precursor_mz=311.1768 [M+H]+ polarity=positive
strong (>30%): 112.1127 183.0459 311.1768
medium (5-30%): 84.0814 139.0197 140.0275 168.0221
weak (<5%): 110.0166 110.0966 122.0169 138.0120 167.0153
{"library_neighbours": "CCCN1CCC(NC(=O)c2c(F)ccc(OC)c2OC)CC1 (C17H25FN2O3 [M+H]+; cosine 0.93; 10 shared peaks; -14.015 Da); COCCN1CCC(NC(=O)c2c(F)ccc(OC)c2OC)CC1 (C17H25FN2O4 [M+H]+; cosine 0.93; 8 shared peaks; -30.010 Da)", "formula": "C16H23FN2O3", "fragments": "183.0459 C9H8FO3+; 140.0275 C7H5FO2+; 112.1127 C7H14N+", "groups": "amide; methoxy; tertiary amine; benzene ring; piperidine; aryl fluoride", "smiles": "C(=O)(NC1CCN(CC)CC1)c1c(F)ccc(OC)c1OC", "instrument": "Bruker timsTOF Pro 2", "collision_energy": "20/40/60 eV combined", "ccs": "170.0"}
